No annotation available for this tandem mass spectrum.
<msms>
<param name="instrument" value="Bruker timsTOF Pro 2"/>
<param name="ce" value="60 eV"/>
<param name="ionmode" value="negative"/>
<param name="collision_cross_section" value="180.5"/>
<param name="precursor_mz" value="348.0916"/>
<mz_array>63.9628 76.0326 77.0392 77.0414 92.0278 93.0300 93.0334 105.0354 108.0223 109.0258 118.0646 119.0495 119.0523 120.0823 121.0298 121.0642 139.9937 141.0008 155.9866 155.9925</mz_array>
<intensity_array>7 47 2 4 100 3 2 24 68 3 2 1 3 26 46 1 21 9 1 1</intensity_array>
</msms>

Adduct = [M-H]-
Neutral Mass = 349.0984
Formula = C17H19NO5S
Smiles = CCOc1ccc(S(=O)(=O)N(C)c2ccc(C)cc2)cc1C(=O)O
